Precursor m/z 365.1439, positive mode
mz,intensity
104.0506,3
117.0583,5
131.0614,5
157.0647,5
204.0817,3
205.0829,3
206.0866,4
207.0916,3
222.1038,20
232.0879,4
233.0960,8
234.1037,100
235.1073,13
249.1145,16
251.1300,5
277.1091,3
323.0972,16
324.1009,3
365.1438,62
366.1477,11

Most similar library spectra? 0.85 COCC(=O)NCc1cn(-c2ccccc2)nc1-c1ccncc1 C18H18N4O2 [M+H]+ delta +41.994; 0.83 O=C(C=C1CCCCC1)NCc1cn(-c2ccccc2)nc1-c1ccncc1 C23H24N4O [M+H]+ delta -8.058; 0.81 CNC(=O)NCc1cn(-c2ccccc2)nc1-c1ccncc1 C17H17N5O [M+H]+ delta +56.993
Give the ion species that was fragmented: [M+H]+
Formula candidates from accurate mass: C15H15F3N8 (-1.5 ppm), C20H20N4OS (+2.3 ppm), C16H26ClFN2O2S (-5.9 ppm), C14H25ClN4O3S (+8.3 ppm), C14H24F4O4S (+9.6 ppm); 99 CHNOPSFCl formulas within 10 ppm
Composition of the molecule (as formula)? C20H20N4OS
Number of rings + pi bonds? 13
State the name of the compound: N-{[1-phenyl-3-(pyridin-4-yl)-1H-pyrazol-4-yl]methyl}-2-(prop-2-en-1-ylsulfanyl)acetamide
Elucidated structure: S(CC=C)CC(=O)NCc1cn(-c2ccccc2)nc1-c1ccncc1
MS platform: Bruker timsTOF Pro 2
Collision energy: stepped 20/40/60 eV
CCS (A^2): 194.7
